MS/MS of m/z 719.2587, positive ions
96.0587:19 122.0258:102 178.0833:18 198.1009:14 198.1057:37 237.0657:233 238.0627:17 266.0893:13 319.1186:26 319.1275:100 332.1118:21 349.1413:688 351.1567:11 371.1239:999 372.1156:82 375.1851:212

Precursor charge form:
[2M+Na]+
Composition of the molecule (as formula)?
C18H16N6O2
Candidate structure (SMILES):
Cn1cnnc1CNC(=O)c1cc(-c2ccco2)nn1-c1ccccc1
Which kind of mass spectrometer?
Bruker timsTOF Pro 2
Energy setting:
20/40/60 eV combined
CCS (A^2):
260.9
